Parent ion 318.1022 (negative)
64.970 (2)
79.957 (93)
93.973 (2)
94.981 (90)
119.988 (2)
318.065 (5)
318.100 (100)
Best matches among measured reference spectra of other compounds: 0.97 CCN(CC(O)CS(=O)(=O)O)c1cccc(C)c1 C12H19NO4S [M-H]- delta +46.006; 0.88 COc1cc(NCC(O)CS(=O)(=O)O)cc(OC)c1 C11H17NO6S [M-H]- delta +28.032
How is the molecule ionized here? [M-H]-
Formula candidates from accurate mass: C11H15F2N5O4 (+0.8 ppm), C9H17F4N5OS (+1.5 ppm), C13H21NO6S (+1.6 ppm), C7H20ClFN7O2P (+1.9 ppm), C22H13N3 (-4.6 ppm); 26 CHNOPSFCl formulas within 5 ppm
Formula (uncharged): C13H21NO6S
Anything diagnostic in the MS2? 79.957 = SO3 radical anion
What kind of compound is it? Benzene and substituted derivatives / Methoxybenzenes
Give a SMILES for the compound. CCN(CC(O)CS(=O)(=O)O)c1cc(OC)cc(OC)c1
Name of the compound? DAOS
MS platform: Orbitrap ID-X, MSn scans merged into one pseudo-MS2
Collision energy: NCE 20/40/45/60 merged
